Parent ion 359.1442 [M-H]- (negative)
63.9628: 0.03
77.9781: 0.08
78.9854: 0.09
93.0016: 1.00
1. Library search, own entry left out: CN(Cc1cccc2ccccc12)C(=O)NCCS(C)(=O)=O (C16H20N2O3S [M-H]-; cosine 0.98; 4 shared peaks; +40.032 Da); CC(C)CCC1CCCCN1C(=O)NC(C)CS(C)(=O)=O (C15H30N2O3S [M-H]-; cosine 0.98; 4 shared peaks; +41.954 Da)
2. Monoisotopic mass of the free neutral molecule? 360.1508
3. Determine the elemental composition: C19H24N2O3S
4. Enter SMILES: CS(=O)(=O)CCNC(=O)N1CCC(c2cccc3ccccc23)CC1
5. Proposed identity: N-(2-methanesulfonylethyl)-4-(naphthalen-1-yl)piperidine-1-carboxamide
6. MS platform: Bruker timsTOF Pro 2
7. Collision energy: 40 eV
8. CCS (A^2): 194.7
